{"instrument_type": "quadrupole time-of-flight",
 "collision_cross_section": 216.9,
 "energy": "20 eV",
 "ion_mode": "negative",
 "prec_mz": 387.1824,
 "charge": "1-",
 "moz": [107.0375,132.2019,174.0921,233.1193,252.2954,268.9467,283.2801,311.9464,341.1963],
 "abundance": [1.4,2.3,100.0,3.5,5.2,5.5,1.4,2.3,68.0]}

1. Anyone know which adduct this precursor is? [M-H]-
2. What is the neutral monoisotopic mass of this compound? 388.1899
3. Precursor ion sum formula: C23H23N4O2-
4. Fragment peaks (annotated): 174.0921 C11H12NO-
5. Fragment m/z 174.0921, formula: C11H12NO-
6. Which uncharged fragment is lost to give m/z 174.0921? C12H11N3O
7. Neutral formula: C23H24N4O2
8. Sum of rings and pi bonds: 14
9. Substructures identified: phenol, urea, benzene ring, pyrazole
10. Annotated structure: CC(NC(=O)N1CC=C(c2ccc(O)cc2)CC1)c1ccc(-n2cccn2)cc1
